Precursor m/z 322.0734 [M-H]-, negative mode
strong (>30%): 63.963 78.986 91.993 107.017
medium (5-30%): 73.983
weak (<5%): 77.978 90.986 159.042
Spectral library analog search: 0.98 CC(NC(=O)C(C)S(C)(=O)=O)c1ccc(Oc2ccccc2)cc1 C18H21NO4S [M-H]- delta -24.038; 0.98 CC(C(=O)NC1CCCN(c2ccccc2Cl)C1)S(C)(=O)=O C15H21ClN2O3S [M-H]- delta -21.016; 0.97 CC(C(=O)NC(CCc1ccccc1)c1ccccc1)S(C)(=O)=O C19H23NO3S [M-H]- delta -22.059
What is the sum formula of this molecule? C13H16F3NO3S
Give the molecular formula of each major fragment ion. 107.017 C3H7O2S-, 90.986 C2H3O2S-, 78.986 CH3O2S-, 73.983 C2H2OS-, 63.963 O2S-
m/z 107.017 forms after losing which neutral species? C10H8F3NO
Which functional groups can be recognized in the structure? amide, sulfone, benzene ring, trifluoromethyl
What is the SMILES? Cc1cc(C(F)(F)F)ccc1CNC(=O)C(C)S(C)(=O)=O
Which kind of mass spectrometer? Bruker timsTOF Pro 2
CE: 60 eV
CCS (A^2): 170.2
